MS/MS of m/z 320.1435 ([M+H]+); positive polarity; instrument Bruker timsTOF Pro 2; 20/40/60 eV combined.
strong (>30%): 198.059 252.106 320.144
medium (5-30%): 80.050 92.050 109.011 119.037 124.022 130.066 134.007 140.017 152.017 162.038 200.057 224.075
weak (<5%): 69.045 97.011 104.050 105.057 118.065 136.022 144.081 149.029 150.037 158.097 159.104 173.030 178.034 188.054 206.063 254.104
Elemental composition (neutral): C16H21N3O2S. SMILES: CCS(=O)(=O)c1ccccc1N1CCC(n2ccnc2)CC1.
